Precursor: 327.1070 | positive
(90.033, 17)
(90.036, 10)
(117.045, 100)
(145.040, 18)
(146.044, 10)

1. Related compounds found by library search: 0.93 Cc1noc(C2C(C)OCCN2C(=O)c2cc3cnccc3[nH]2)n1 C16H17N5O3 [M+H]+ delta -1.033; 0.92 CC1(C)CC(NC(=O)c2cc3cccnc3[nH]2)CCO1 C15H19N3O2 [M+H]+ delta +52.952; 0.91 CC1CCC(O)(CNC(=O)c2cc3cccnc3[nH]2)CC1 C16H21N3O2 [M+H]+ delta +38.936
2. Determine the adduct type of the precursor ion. [M+H]+
3. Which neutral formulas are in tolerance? C14H13F3N4O2 (+2.0 ppm), C10H18F4O7 (+2.6 ppm), C14H16F2N4OS (-4.8 ppm); 68 CHNOPSFCl formulas within 10 ppm
4. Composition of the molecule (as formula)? C14H13F3N4O2
5. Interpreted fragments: 117.045 C7H5N2+
6. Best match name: (3S,4S)-1-(1H-1,3-benzodiazole-5-carbonyl)-4-(trifluoromethyl)pyrrolidine-3-carboxamide
7. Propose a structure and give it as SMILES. n1c[nH]c2ccc(C(=O)N3CC(C(N)=O)C(C(F)(F)F)C3)cc12
8. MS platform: Bruker timsTOF Pro 2
9. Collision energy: 60 eV
10. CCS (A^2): 196.6
